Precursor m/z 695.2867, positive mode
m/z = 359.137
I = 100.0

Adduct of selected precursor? [2M+Na]+
Best-fit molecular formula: C20H20N2O3
Which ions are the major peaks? 359.137 C20H20N2NaO3+
Instrument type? Bruker timsTOF Pro 2
CE: 40 eV
CCS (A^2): 257.2
